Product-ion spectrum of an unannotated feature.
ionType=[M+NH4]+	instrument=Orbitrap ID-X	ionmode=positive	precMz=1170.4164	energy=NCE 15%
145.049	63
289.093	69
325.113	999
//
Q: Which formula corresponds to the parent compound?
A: C42H72O36
Q: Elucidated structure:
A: OCC1OC(OC2(COC3(COC4(COC5(COC6(COC7(CO)OC(CO)C(O)C7O)OC(CO)C(O)C6O)OC(CO)C(O)C5O)OC(CO)C(O)C4O)OC(CO)C(O)C3O)OC(CO)C(O)C2O)C(O)C(O)C1O
Q: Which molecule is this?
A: 1-Kestoheptaose
